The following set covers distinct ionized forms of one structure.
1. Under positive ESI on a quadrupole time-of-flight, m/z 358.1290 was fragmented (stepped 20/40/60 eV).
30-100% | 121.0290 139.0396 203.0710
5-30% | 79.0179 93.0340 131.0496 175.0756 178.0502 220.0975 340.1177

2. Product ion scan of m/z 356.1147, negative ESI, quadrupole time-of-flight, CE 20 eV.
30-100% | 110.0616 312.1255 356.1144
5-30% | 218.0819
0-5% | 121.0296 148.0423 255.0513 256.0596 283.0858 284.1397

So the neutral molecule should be 357.1217 from 358.1290 as [M+H]+; 357.1220 from 356.1147 as [M-H]-.
MolecularFormula: C19H19NO6. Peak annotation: from the [M+H]+ precursor, 203.0710 C12H11O3+, 178.0502 C9H8NO3+, 175.0756 C11H11O2+, 139.0396 C7H7O3+, 121.0290 C7H5O2+. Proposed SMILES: Cc1oc(CNC(=O)C2CC2c2ccc3c(c2)OCCO3)cc1C(=O)O. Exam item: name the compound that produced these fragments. 5-({[2-(2,3-dihydro-1,4-benzodioxin-6-yl)cyclopropyl]formamido}methyl)-2-methylfuran-3-carboxylic acid.
